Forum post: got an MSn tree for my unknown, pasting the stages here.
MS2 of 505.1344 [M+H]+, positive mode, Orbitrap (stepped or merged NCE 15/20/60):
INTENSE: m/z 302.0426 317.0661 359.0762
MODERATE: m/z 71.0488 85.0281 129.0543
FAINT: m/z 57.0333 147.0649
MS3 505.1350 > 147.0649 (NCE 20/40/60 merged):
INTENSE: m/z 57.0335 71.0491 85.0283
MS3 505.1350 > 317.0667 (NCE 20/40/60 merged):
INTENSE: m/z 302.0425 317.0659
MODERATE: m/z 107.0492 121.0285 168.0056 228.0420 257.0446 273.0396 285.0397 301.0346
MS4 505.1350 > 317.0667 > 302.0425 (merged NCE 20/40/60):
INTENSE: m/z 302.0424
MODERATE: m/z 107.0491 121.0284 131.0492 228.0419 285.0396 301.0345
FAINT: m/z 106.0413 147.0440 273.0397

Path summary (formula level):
C24H25O12+ -(C18H14O8)-> C6H11O4+
C24H25O12+ -(C8H12O5)-> C16H13O7+ -(CH3)-> C15H10O7+
Formula	C24H24O12
Class	Phenylpropanoids and polyketides > Flavonoids > Flavonoid glycosides
Smiles	COc1cc(O)c2c(=O)c(OC3OC(C)C(O)C(O)C3O)c(-c3ccc(O)cc3)oc2c1OC(C)=O
